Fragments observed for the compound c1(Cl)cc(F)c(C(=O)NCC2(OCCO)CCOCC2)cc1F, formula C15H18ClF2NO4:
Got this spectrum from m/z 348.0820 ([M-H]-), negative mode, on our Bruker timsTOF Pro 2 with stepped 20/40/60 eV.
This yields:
strong (>30%): 126.9752 146.9818 200.0927 348.0816
medium (5-30%): 138.0557 139.0406 226.1264 284.0497
weak (<5%): 163.0796
CCS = 197.7
